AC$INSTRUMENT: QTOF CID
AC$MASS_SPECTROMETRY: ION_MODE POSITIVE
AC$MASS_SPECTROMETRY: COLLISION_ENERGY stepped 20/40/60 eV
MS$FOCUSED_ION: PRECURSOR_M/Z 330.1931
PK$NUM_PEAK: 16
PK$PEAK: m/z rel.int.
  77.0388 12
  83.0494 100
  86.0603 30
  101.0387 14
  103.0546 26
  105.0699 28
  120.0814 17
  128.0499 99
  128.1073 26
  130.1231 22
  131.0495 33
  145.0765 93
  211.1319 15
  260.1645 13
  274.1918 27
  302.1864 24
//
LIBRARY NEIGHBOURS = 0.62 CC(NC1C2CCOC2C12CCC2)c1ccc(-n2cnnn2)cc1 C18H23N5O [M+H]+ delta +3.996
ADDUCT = [M+H]+
FORMULA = C17H23N5O2
FRAGMENTS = 131.0495 C9H7O+; 130.1231 C7H16NO+; 128.1073 C7H14NO+; 120.0814 C8H10N+; 105.0699 C8H9+; 103.0546 C8H7+; 86.0603 C4H8NO+; 83.0494 C5H7O+
SMILES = CCN(CC1CCOC1)C(=O)C(Cc1ccccc1)n1cnnn1
